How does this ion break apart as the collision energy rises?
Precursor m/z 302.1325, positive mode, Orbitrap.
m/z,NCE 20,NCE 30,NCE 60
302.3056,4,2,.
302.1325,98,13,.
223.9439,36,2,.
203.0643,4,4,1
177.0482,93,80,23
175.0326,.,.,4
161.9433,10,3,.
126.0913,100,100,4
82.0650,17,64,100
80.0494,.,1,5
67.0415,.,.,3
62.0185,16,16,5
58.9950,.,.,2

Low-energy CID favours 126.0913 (C7H12NO+), whereas high-energy CID favours 82.0650 (C5H8N+).
Which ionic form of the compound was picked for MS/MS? [M+H]+
Neutral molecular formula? C16H19N3OS
Structure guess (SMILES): O=C(CCC1CCNC1)Nc1ccc(-c2nccs2)cc1
